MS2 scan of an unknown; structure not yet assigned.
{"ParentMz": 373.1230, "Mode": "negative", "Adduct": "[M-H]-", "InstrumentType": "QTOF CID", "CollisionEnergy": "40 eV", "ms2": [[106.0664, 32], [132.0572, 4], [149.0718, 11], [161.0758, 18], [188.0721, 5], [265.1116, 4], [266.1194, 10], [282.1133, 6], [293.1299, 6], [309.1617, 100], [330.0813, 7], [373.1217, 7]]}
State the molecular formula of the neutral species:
C19H22N2O4S
Putative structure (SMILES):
CNS(=O)(=O)c1ccc(C(=O)N2CCc3ccc(OC)cc3CC2)cc1
